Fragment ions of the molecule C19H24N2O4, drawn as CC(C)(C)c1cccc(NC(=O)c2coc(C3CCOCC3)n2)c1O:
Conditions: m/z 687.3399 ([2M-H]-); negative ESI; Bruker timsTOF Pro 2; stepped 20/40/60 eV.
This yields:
174.092 3 C11H12NO-
190.087 3 C11H12NO2-
315.170 9 C18H23N2O3-
343.166 100 C19H23N2O4-
Ion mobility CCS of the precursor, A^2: 264.1
